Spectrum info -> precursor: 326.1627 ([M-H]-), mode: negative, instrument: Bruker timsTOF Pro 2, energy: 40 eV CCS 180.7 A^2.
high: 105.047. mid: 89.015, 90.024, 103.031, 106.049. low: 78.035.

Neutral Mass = 327.1695
Precursor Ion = C17H20N5O2-
Formula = C17H21N5O2
Smiles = n1(C)nccc1C1OCCCC1CNC(=O)c1ccc(C#N)n1C
